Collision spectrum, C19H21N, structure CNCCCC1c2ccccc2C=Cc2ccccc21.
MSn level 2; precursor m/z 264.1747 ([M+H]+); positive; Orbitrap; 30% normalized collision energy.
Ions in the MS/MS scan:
# mass/charge,RA [%]
264.1751,52
233.1330,43
205.1016,16
191.0858,81
155.0855,100
117.0698,51
105.0698,20
91.0541,21
